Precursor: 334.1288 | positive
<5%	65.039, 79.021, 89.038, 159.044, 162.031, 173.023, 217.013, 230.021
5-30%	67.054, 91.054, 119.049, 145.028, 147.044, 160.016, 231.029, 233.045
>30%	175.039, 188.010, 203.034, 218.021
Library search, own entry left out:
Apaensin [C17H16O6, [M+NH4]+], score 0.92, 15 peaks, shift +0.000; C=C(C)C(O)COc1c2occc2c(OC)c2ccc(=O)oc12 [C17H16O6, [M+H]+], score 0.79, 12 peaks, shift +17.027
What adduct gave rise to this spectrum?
[M+NH4]+
Q: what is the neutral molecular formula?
C17H16O6
For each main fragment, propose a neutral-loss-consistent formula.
218.021 C11H6O5+, 203.034 C11H7O4+, 175.039 C10H7O3+
Putative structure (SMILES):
COc1c2ccoc2c(OCC2OC2(C)C)c2oc(=O)ccc12
Compound:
Byakangelicol
Taxonomic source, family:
Apiaceae
Instrument:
Orbitrap ID-X
Collision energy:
NCE 60%
